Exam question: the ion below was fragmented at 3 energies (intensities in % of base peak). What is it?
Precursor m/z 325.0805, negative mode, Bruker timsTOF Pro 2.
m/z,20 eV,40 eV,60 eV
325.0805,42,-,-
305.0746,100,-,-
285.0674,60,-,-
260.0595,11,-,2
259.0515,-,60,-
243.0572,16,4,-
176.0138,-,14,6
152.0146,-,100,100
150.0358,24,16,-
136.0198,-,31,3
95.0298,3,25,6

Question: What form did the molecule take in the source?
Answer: [M-H]-
Question: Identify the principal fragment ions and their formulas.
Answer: 305.0746 C15H11F2N2O3-, 285.0674 C15H10FN2O3-, 260.0595 C13H9FN2O3-, 259.0515 C13H8FN2O3-, 243.0572 C13H8FN2O2-, 150.0358 C8H5FNO-, 95.0298 C6H4F-
Question: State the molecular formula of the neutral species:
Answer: C15H13F3N2O3
Question: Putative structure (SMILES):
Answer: Cn1cc(C(=O)Nc2ccc(F)cc2OCC(F)F)ccc1=O
